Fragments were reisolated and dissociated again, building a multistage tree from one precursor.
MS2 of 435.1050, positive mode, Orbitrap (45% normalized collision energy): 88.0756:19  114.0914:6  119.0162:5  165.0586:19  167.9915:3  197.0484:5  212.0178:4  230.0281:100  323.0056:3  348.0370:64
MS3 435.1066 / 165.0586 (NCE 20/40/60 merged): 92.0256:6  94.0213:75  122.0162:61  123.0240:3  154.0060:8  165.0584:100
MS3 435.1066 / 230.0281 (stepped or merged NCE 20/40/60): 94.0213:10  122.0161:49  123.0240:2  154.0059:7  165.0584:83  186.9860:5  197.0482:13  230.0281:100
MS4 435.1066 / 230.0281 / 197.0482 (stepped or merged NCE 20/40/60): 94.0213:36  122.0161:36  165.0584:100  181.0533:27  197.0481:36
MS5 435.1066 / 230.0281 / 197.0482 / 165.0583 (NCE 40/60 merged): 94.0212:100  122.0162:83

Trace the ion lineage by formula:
C17H24FN2O6S2+, minus C8H15NO3S gives C9H9FNO3S+, minus HS gives C9H8FNO3+, minus O2 gives C9H8FNO+
1. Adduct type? [M+H]+
2. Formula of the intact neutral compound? C17H23FN2O6S2
3. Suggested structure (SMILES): O=C(NCCN1CCOCC1)c1cc(S(=O)(=O)C2CCS(=O)(=O)C2)ccc1F
